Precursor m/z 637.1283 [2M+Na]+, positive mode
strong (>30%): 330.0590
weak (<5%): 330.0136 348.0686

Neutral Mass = 307.0690
Formula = C12H15F2NO4S
Instrument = Bruker timsTOF Pro 2
Collision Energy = 20 eV
Ccs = 237.2
